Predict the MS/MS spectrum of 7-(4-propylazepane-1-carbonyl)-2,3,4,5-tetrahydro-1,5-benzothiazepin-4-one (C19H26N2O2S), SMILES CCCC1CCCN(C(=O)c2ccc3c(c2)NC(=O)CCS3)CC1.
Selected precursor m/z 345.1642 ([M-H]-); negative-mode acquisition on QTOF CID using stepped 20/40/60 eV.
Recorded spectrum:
{"peak_list": [[317.1339,100.0,"C17H21N2O2S-"],[345.1652,70.4,"C19H25N2O2S-"],[148.9953,23.3,"C7H3NOS-"],[273.0680,7.1],[273.0721,2.7,"C14H13N2O2S-"],[219.0235,2.3,"C10H7N2O2S-"]]}
